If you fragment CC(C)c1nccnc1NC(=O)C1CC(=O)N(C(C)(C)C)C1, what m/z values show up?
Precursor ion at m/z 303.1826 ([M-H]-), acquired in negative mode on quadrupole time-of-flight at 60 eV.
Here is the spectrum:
107.0494 : 27 C7H7O-; 108.0573 : 27 C5H6N3-; 118.0400 : 11 C6H4N3-; 120.0556 : 10 C6H6N3-; 132.0570 : 32 C7H6N3-; 134.0727 : 30 C7H8N3-; 136.0885 : 100 C7H10N3-; 187.0499 : 7 C10H7N2O2-
CCS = 180.1
